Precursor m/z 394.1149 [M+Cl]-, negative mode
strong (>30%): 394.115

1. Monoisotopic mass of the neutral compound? 359.1457
2. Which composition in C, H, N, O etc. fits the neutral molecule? C16H20F3N3O3
3. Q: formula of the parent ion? C16H20ClF3N3O3-
4. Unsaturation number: 7
5. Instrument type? Orbitrap ID-X
6. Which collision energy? NCE 15
